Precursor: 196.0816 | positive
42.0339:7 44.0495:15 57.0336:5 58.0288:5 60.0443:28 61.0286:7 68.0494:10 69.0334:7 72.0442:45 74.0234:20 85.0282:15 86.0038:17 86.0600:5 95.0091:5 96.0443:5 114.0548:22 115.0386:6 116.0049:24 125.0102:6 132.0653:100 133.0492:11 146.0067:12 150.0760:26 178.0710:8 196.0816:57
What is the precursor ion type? [M+H]+
Candidate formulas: C6H13NO6 (+0.2 ppm), C7H17NOS2 (-4.3 ppm)
Composition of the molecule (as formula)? C6H13NO6
Assigned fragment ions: 150.0760 C5H12NO4+, 132.0653 C5H10NO3+, 114.0548 C5H8NO2+, 72.0442 C3H6NO+, 60.0443 C2H6NO+
Parent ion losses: CH2O2 (formic acid (or H2O + CO)) to 150.0760
Molecule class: Organic acids and derivatives > Carboxylic acids and derivatives
Identify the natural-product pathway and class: Amino acids and Peptides > Small peptides > Aminoacids
Any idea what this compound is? D-Glucosaminic acid
Assigned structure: NC(C(=O)O)C(O)C(O)C(O)CO
In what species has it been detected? Phaseolus vulgaris
Which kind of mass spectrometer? Orbitrap ID-X, MSn scans merged into one pseudo-MS2
Which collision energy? NCE 20/30/40/60 merged
